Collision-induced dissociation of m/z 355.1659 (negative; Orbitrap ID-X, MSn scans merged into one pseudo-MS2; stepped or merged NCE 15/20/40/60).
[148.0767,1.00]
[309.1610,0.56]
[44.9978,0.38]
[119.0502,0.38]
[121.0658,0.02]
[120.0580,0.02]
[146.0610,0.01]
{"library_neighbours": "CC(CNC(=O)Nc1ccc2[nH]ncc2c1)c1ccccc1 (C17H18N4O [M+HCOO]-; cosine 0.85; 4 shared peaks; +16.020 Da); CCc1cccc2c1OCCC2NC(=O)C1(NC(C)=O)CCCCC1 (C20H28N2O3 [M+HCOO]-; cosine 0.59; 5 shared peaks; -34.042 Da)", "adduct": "[M+HCOO]-", "neutral_mass": "310.1681", "candidate_formulas": "C11H26N4O4S (+0.7 ppm), C19H22N2O2 (-1.4 ppm), C10H24FN6O2P (-1.7 ppm); 12 CHNOPSFCl formulas within 5 ppm", "formula": "C19H22N2O2", "fragments": "309.1610 C19H21N2O2-, 148.0767 C9H10NO-, 119.0502 C8H7O-", "smiles": "Cc1cccc(CCNC(=O)N2CCc3ccc(O)cc3C2)c1"}
